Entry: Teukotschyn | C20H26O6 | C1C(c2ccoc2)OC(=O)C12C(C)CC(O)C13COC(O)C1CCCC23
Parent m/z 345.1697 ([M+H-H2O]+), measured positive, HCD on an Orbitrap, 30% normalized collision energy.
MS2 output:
81.0333 481 C5H5O+
95.0488 801 C6H7O+
105.0697 456 C8H9+
121.1008 468 C9H13+
173.1322 439 C13H17+
253.1581 999 C18H21O+
281.1547 691
299.1654 496
